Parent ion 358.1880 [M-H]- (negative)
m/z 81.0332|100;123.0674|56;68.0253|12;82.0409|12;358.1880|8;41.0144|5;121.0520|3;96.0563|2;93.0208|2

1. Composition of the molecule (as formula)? C18H25N5O3
2. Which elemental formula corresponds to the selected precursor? C18H24N5O3-
3. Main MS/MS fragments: 123.0674 C5H7N4-, 81.0332 C3H3N3-, 68.0253 C2H2N3-
4. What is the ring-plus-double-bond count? 9
5. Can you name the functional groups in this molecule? methoxy; urea; benzene ring
6. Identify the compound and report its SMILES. c1cc(CC(C)CNC(=O)N2CCn3cnnc3C2)cc(OC)c1OC
7. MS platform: Orbitrap ID-X, MSn scans merged into one pseudo-MS2
8. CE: NCE 15/20/40/60 merged
